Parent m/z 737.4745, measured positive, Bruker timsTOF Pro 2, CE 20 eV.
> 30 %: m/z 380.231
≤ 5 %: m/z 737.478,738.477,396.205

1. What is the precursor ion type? [2M+Na]+
2. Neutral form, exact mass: 357.2416
3. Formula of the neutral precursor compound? C21H31N3O2
4. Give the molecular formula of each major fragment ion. 380.231 C21H31N3NaO2+
5. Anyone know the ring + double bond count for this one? 8
